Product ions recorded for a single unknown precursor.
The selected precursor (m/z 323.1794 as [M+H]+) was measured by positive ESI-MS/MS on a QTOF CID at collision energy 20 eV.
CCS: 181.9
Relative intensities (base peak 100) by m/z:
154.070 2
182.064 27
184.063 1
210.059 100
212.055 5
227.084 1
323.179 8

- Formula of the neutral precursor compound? C17H26N2O2S
- Name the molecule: N-cycloheptyl-2-{2-oxo-2H,3H,4H,5H,6H,7H,8H-cyclohepta[d][1,3]thiazol-3-yl}acetamide
- Give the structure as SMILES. O=C(Cn1c2c(sc1=O)CCCCC2)NC1CCCCCC1
